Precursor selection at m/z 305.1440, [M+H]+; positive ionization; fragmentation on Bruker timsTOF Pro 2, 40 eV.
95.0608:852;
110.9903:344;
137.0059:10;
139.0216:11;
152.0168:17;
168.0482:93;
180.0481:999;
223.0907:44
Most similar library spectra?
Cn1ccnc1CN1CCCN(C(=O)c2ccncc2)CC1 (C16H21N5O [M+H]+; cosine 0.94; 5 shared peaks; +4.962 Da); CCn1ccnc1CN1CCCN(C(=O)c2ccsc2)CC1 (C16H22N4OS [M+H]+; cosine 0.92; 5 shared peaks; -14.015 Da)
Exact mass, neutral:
304.1358
What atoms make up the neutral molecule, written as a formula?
C15H20N4OS
Top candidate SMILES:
Cn1ccnc1CN1CCCN(C(=O)c2ccsc2)CC1
